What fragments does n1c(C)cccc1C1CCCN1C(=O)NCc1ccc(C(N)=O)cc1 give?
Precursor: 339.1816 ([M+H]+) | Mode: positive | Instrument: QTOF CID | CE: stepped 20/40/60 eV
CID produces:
163.124, 100% | 189.103, 32% | 94.066, 27% | 134.097, 17% | 146.097, 17% | 131.073, 16% | 132.081, 11% | 339.182, 7% | 133.088, 6% | 144.081, 4% | 107.073, 3% | 106.066, 3% | 70.066, 2% | 130.066, 2%
Ion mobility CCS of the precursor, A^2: 177.9
